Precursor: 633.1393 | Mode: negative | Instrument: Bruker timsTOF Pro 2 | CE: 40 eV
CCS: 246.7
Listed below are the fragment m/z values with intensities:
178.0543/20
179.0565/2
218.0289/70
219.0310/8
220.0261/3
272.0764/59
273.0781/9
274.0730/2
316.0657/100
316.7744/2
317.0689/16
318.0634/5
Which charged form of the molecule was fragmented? [2M-H]-
Q: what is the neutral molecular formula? C13H16FNO5S
Formula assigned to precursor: C26H31F2N2O10S2-
Assigned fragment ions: 316.0657 C13H15FNO5S-; 272.0764 C12H15FNO3S-; 218.0289 C8H9FNO3S-
Propose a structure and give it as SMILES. C(COC1CCC1)NS(=O)(=O)c1cc(F)cc(C(=O)O)c1
